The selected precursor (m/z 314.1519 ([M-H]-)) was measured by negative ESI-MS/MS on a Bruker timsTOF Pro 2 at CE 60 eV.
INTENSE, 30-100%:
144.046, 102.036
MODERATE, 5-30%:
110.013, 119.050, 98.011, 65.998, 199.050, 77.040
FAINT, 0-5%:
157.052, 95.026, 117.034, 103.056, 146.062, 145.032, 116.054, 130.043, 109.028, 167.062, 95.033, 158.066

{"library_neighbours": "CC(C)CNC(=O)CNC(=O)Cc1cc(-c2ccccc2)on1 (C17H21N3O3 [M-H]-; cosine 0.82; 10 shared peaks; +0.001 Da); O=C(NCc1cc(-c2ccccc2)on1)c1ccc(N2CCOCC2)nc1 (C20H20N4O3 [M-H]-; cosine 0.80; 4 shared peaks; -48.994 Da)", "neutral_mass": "315.1583", "candidate_formulas": "C11H27Cl2N5O (-0.3 ppm), C10H21N9OS (+0.6 ppm), C17H21N3O3 (+2.8 ppm), C17H21F4N (-5.8 ppm), C12H21F4N3O2 (+6.9 ppm); 34 CHNOPSFCl formulas within 10 ppm", "formula": "C17H21N3O3", "fragments": "144.046 C9H6NO-; 98.011 C3H2N2O2-; 65.998 C3NO-", "groups": "amide, benzene ring", "smiles": "O=C(N)C(NC(=O)Cc1cc(-c2ccccc2)on1)C(C)CC"}
